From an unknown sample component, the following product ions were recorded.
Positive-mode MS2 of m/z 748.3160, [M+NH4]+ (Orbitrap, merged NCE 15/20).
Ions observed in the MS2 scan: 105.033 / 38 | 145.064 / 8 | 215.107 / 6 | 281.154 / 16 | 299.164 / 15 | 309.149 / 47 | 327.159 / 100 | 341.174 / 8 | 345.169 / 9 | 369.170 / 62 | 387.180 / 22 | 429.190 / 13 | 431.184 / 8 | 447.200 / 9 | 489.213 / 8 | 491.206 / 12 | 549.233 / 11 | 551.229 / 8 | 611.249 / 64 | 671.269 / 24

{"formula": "C37H46O15", "name": "Kansuinin A", "smiles": "C=C1C(OC(C)=O)C(OC(=O)c2ccccc2)C(OC(C)=O)C(C)(C)C2OC(O)(C(C)C2=O)C2(OC(C)=O)CC(C)C(OC(C)=O)C2C1OC(C)=O"}
